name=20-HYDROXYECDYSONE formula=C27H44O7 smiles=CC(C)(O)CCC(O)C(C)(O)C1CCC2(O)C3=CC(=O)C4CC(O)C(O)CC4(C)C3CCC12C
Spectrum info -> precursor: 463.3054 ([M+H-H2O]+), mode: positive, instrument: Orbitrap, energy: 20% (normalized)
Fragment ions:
mz = np.array([99.0801, 143.1065, 301.1804, 303.1962, 409.2747, 427.2852, 445.2952, 463.3063])
intensity = np.array([22.1, 9.4, 100.0, 15.8, 26.8, 27.6, 10.1, 10.7])
